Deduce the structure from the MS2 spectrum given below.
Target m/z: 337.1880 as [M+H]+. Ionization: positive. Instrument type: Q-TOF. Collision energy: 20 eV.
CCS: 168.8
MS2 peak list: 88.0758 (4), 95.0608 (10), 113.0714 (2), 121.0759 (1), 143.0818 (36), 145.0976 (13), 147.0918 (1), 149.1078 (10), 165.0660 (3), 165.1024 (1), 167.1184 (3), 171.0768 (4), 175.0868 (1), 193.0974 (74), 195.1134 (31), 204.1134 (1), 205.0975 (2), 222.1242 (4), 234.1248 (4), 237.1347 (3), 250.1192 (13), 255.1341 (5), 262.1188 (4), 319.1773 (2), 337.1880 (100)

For [M+H]+ the neutral molecule weighs 337.1880 - 1.0073 = 336.1807.
Neutral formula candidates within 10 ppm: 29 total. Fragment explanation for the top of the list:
C16H24N4O4 +2.9 ppm, 99%
C10H25N8O3P +5.9 ppm, 64%
C21H24N2O2 -9.1 ppm, 82%
Result: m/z 250.1192 explained (C12H16N3O3+, C16H24N4O4); not explained (C21H24N2O2).
Formula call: C16H24N4O4 | +2.9 ppm | RDBE 7
Which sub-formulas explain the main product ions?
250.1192 C12H16N3O3+, loss of C4H9NO
195.1134 C10H15N2O2+, loss of C6H10N2O2
193.0974 C10H13N2O2+, loss of C6H12N2O2
149.1078 C9H13N2+, loss of C7H12N2O4
145.0976 C6H13N2O2+, loss of C10H12N2O2
143.0818 C6H11N2O2+, loss of C10H14N2O2
95.0608 C5H7N2+, loss of C11H18N2O4
In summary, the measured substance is COCCN1CN(C(=O)C2CCCOC2c2cnn(C)c2)CC1=O, of composition C16H24N4O4.
